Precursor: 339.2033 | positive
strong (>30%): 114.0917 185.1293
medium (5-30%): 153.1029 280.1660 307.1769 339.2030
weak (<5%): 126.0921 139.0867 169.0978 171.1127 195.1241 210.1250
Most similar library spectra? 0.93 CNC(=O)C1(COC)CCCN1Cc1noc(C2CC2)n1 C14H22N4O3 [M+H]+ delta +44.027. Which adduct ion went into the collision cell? [M+H]+. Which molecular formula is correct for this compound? C16H26N4O4. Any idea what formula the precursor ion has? C16H27N4O4+. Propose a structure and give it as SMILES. N(C)C(=O)C1(COC)CCCN1Cc1noc(C2CCOCC2)n1. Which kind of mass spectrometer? Bruker timsTOF Pro 2. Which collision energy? 20 eV. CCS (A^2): 184.7.
